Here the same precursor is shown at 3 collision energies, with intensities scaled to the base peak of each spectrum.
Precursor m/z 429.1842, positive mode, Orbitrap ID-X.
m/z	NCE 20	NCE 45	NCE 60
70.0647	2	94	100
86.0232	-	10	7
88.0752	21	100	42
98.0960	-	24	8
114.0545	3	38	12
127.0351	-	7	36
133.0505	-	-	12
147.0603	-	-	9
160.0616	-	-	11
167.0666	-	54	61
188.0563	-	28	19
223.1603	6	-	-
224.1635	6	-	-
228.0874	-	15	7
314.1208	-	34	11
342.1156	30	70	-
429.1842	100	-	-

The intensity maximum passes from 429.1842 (C21H23F2N6O2+) at low energy to 70.0647 (C4H8N+) at high energy.
{"adduct": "[M+H]+", "fragments": "342.1156 C17H14F2N5O+, 314.1208 C16H14F2N5+, 228.0874 C11H10N5O+, 188.0563 C8H6N5O+, 167.0666 C10H9F2+, 160.0616 C7H6N5+, 133.0505 C6H5N4+, 127.0351 C7H5F2+", "formula": "C21H22F2N6O2", "smiles": "O=C(Nc1cnn2ccc(N3CCCC3c3cc(F)ccc3F)nc12)N1CCC(O)C1", "name": "Larotrectinib"}
